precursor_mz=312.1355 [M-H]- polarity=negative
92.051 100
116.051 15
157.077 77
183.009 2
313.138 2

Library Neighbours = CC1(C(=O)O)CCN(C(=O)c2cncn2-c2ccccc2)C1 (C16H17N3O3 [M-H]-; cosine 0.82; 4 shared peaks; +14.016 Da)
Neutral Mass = 313.1426
Candidate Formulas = C17H19N3O3 (+0.4 ppm), C12H22F3N3OS (-2.5 ppm), C12H25FNO5P (-8.5 ppm); 36 CHNOPSFCl formulas within 10 ppm
Formula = C17H19N3O3
Fragments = 157.077 C10H9N2-, 92.051 C6H6N-
Smiles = c1(C(=O)N2CCCCC2C(=O)O)cc(C)n(-c2ccccc2)n1
Instrument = Bruker timsTOF Pro 2
Collision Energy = 40 eV
Ccs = 185.6
